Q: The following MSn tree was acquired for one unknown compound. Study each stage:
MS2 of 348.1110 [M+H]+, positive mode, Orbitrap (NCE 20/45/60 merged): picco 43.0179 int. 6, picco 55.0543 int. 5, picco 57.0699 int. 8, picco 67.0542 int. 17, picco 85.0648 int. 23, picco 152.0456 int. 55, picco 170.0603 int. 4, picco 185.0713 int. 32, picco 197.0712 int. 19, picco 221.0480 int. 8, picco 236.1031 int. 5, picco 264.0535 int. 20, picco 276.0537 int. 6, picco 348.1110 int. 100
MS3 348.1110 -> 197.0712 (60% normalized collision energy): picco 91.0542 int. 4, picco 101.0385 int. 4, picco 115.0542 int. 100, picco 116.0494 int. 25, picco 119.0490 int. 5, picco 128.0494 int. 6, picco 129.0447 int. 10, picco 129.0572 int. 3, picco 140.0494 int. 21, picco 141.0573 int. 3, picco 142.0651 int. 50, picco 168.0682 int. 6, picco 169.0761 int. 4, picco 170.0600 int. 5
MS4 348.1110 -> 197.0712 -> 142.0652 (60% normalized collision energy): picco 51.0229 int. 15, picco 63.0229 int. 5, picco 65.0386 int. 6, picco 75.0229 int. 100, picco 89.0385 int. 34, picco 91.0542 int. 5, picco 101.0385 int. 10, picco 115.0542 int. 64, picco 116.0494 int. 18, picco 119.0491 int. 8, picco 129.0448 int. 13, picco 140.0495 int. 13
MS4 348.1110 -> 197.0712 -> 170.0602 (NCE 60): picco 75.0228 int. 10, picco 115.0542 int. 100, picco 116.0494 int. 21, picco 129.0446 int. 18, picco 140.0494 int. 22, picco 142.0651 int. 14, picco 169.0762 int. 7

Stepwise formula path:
C17H19ClN3O3+ -(C5H10ClNO2)-> C12H9N2O+ -(C2HNO)-> C10H8N+
C17H19ClN3O3+ -(C5H10ClNO2)-> C12H9N2O+ -(CHN)-> C11H8NO+
{"formula": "C17H18ClN3O3", "smiles": "O=C1NC2=C(C(=O)N(CC3CCCO3)C2)C(c2ccccc2Cl)N1"}
